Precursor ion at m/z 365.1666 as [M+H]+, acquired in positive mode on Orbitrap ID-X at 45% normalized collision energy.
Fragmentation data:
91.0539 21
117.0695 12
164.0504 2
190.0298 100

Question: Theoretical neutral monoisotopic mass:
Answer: 364.1587
Question: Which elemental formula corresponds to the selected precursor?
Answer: C22H22FN2O2+
Question: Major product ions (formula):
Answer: 190.0298 C10H5FNO2+, 117.0695 C9H9+, 91.0539 C7H7+
Question: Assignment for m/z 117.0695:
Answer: C9H9+
Question: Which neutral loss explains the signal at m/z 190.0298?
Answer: C12H17N
Question: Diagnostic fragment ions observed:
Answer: 91.0539 = benzyl/tropylium
Question: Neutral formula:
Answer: C22H21FN2O2
Question: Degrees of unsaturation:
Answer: 13
Question: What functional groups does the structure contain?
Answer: amide; benzene ring; pyridine; pyrrolidine; aryl fluoride
Question: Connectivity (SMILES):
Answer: CC1C(Cc2ccccc2)CCN1C(=O)c1cc(F)c2[nH]c(=O)ccc2c1
